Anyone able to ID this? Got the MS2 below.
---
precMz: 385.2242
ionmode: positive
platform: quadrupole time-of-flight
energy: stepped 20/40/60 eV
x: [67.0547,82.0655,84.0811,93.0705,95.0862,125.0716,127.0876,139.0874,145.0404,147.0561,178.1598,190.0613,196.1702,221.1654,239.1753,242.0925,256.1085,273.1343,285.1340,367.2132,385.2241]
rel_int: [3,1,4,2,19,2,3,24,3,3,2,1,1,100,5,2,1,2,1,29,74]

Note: [M+H]+ assumed; M = 385.2242 - 1.0073 = 384.2169 Da.
Against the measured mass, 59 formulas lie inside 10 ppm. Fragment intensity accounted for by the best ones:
C14H28N10OS +0.3 ppm, 97%
C21H28N4O3 +2.0 ppm, 100%
C16H29ClN8O +4.3 ppm, 99%
C15H29N8O2P +4.7 ppm, 100%
C14H25FN10O2 +6.1 ppm, 100%
Rather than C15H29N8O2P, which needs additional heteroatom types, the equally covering C21H28N4O3 is selected (+2.0 ppm, RDBE 10).
Explaining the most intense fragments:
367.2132 C21H27N4O2+, loss of water (H2O)
239.1753 C13H23N2O2+, loss of C8H6N2O
221.1654 C13H21N2O+, loss of C8H8N2O2
139.0874 C7H11N2O+, loss of C14H18N2O2
127.0876 C6H11N2O+, loss of C15H18N2O2
95.0862 C7H11+, loss of C14H18N4O3
84.0811 C5H10N+, loss of C16H19N3O3; tetrahydropyridinium (piperidine type)
So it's O=C(NC1CCN(CC2(O)CCCCC2)CC1)c1nc2ccccc2c(=O)[nH]1, which fits C21H28N4O3.
